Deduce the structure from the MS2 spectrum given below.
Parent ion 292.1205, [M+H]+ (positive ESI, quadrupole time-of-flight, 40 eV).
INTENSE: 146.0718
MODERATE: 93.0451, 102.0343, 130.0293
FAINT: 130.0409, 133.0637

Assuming [M+H]+, what neutral mass results? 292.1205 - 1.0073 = 291.1132 Da.
Formula: C16H13N5O, +4.2 ppm, RDBE 13 (one of 30 candidates at 10 ppm).
Peak-by-peak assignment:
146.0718 C8H8N3+, loss of C8H6N2O
130.0293 C8H4NO+, loss of C8H10N4
102.0343 C7H4N+, loss of C9H10N4O
Taken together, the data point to N#Cc1cccc(C(=O)NCCc2nnc3ccccn23)c1 (C16H13N5O).
